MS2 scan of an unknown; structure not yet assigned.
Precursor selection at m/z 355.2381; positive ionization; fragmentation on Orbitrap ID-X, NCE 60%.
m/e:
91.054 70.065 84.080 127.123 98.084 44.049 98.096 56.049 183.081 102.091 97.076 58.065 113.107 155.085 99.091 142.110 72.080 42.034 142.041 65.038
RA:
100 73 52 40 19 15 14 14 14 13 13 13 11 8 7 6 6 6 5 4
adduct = [M+H]+
formula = C22H30N2O2
smiles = OCCCN1CCN(CCCOc2ccccc2-c2ccccc2)CC1
